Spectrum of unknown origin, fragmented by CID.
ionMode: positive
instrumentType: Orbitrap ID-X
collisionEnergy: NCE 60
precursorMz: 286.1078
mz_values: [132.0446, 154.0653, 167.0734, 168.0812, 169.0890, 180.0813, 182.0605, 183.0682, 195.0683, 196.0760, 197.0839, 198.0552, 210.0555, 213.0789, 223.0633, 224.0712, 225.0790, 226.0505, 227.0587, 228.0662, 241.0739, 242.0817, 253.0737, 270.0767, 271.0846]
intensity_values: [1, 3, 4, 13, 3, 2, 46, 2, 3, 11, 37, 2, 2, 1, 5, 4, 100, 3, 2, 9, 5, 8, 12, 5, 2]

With [M+H]+ as the ion type, we get M = 286.1078 - 1.0073 = 285.1005.
Candidates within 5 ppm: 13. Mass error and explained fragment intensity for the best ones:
C8H17ClFN5O3 +0.4 ppm, 71%
C7H17FN5O4P +1.1 ppm, 96%
C16H15NO4 +1.5 ppm, 100%
On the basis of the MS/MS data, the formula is C16H15NO4 (+1.5 ppm; 10 rings and double bonds).
Sub-formulas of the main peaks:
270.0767 C15H12NO4+, loss of CH4
253.0737 C15H11NO3+, loss of CH5O
242.0817 C14H12NO3+, loss of C2H4O
241.0739 C14H11NO3+, loss of C2H5O
228.0662 C13H10NO3+, loss of C3H6O
225.0790 C14H11NO2+, loss of C2H5O2
223.0633 C14H9NO2+, loss of C2H7O2
197.0839 C13H11NO+, loss of C3H5O3
196.0760 C13H10NO+, loss of C3H6O3
The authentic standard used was 1,3-dimethoxy-2-hydroxy-10-methyl-9(10h)-acridinone, C16H15NO4, SMILES COc1cc2c(c(OC)c1O)c(=O)c1ccccc1n2C.
Chemical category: Benzoquinolines
